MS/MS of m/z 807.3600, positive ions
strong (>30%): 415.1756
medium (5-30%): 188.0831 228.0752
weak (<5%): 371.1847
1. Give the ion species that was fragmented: [2M+Na]+
2. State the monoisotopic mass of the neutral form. 392.1848
3. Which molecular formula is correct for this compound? C22H24N4O3
4. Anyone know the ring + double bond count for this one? 13
5. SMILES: C1(C(=O)O)(c2ccccc2)CCN(C(=O)c2c(C)nn3c(C)cc(C)nc23)CC1
6. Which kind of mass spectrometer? Bruker timsTOF Pro 2
7. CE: 60 eV
8. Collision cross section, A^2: 280.8
